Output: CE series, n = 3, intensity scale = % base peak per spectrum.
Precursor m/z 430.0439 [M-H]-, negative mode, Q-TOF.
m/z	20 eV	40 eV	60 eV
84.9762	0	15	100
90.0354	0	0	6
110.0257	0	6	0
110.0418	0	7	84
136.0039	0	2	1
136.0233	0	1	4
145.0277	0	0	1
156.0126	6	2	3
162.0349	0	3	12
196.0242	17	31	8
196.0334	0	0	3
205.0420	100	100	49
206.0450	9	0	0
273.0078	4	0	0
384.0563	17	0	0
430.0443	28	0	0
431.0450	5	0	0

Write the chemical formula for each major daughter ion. 384.0563 C19H12ClFN3O3-; 196.0242 C9H7FNOS-; 110.0418 C6H5FN-. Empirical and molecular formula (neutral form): C20H15ClFN3O3S. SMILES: c1(F)cccc(NC(=O)C2CSCN2C(=O)c2cc(-c3cccc(Cl)c3)no2)c1.
